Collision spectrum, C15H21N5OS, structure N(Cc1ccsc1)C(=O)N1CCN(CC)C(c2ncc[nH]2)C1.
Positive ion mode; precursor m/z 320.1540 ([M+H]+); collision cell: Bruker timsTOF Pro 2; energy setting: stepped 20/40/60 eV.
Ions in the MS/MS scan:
peaks = {69.045: (12, "C3H5N2+"), 83.061: (11, "C4H7N2+"), 84.068: (22, "C4H8N2+"), 84.081: (19, "C5H10N+"), 96.068: (4, "C5H8N2+"), 97.011: (30, "C5H5S+"), 97.076: (33, "C5H9N2+"), 99.092: (5, "C5H11N2+"), 111.092: (32, "C6H11N2+"), 112.100: (39, "C6H12N2+"), 113.108: (100, "C6H13N2+"), 140.082: (2, "C6H10N3O+"), 155.106: (77, "C7H13N3O+"), 180.072: (3, "C9H12N2S+"), 181.145: (74, "C9H17N4+"), 207.096: 4, 209.111: 6, 252.117: (73, "C12H18N3OS+"), 254.114: 5, 320.154: (22, "C15H22N5OS+")}
CCS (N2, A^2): 172.1
